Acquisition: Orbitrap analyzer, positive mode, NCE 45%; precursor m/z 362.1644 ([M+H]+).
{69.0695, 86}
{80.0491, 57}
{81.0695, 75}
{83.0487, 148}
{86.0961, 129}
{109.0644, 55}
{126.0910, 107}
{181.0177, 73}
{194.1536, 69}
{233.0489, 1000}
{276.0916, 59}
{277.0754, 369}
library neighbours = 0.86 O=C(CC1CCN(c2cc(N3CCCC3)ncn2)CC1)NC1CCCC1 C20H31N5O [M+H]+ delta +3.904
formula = C17H23N5O2S
fragments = 277.0754 C12H13N4O2S+, 233.0489 C10H9N4OS+, 126.0910 C7H12NO+, 86.0961 C5H12N+, 83.0487 C5H7O+
groups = amide, piperidine
smiles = O=C(CC1CCN(c2nnc(-c3ccon3)s2)CC1)NC1CCCC1
